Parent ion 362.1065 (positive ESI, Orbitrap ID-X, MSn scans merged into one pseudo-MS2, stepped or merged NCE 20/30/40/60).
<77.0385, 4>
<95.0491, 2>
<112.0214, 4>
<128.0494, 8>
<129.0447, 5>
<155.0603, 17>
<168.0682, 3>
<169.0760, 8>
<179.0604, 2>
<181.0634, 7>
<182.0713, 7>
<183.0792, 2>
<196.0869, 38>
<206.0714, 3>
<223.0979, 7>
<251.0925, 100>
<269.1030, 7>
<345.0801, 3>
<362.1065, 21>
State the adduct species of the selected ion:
[M+H]+
Neutral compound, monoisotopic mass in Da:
361.0997
Formulas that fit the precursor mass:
C17H17FN3O3P (+0.2 ppm), C19H15N5OS (-1.4 ppm), C18H19NO5S (+2.3 ppm); 47 CHNOPSFCl formulas within 5 ppm
Formula:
C19H15N5OS
Main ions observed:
251.0925 C14H11N4O+; 223.0979 C13H11N4+; 112.0214 C5H6NS+
Marker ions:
77.0385 = phenyl
Degrees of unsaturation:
15
Proposed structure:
Cc1nn(-c2ccccc2)c2nc3c(cc12)C(=O)NC(c1cccs1)N3
